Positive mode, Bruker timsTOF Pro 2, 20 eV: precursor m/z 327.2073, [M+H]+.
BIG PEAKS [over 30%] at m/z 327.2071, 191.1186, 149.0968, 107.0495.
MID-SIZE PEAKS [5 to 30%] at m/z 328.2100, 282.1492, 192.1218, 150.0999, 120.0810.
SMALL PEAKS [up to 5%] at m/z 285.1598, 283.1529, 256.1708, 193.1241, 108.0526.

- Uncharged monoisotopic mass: 326.1994
- Annotated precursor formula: C20H27N2O2+
- Fragment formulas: 282.1492 C18H20NO2+; 191.1186 C11H15N2O+; 149.0968 C10H13O+; 120.0810 C8H10N+; 107.0495 C7H7O+
- Fragment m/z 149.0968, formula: C10H13O+
- Neutral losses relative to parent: C2H7N (dimethylamine or ethylamine) to 282.1492
- Can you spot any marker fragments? 107.0495 = hydroxybenzyl
- What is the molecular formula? C20H26N2O2
- Compute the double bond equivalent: 9
- Functional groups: amide; aniline nitrogen; benzene ring
- Suggested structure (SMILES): CCCOc1ccc(CNc2cc(C(=O)NCC)ccc2C)cc1
